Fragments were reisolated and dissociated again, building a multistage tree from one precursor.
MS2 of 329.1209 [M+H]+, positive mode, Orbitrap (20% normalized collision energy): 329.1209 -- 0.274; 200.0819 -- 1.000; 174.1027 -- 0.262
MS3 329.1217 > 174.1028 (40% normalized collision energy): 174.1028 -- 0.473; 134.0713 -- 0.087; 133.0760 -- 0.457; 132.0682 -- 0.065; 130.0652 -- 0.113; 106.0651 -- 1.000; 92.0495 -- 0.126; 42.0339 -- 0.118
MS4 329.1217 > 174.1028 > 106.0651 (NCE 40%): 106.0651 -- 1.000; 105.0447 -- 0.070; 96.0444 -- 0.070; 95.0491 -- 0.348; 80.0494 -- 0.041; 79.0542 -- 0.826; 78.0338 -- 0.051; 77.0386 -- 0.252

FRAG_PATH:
C17H15F2N4O+ -(C7H3F2NO)-> C10H12N3+
{"formula": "C17H14F2N4O", "class": "Pyrazoles", "smiles": "Cc1cc(NC(=O)Nc2ccc(F)c(F)c2)n(-c2ccccc2)n1"}
